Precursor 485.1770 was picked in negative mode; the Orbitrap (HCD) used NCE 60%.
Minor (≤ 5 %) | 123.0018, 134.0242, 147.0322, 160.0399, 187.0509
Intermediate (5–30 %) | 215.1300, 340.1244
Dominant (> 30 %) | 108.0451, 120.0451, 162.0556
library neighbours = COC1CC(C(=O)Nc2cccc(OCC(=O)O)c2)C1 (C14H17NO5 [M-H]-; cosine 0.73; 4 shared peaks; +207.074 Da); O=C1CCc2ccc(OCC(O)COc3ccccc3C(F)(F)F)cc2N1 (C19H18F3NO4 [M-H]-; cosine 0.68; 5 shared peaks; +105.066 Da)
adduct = [M-H]-
formula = C26H26N6O2S
class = Diazinanes / Piperazines
groups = amide; tertiary amine; aniline nitrogen; benzene ring; piperazine; thiophene; pyrimidine
smiles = C=CC(=O)Nc1cccc(Oc2nc(Nc3ccc(N4CCN(C)CC4)cc3)nc3ccsc23)c1
name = Olmutinib
